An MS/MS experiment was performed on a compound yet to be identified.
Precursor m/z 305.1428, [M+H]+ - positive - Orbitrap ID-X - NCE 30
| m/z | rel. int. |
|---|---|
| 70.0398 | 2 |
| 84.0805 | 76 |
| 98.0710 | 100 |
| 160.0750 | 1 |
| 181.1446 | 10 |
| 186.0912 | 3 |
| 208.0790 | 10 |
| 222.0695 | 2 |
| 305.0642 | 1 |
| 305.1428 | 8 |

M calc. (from [M+H]+): 305.1428 - 1.0073 = 304.1355 Da
17 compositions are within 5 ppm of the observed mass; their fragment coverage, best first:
C15H20N4OS -0.9 ppm, 100%
C12H21FN4O2S -4.6 ppm, 97%
C12H18F2N4O3 +2.7 ppm, 93%
C8H17FN10S +4.2 ppm, 93%
Preferred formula C15H20N4OS -- -0.9 ppm, RDBE 8, strongest fragment support.
Product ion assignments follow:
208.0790 C11H14NOS+, loss of C4H7N3
181.1446 C9H17N4+, loss of C6H4OS
98.0710 C4H8N3+, loss of C11H13NOS
84.0805 C5H10N+, loss of C10H11N3OS; tetrahydropyridinium (piperidine type)
Solution: 1-[2-(4-ETHYL-4H-1,2,4-TRIAZOL-3-YL)PIPERIDIN-1-YL]-2-(THIOPHEN-3-YL)ETHAN-1-ONE (C15H20N4OS), SMILES CCn1cnnc1C1CCCCN1C(=O)Cc1ccsc1.
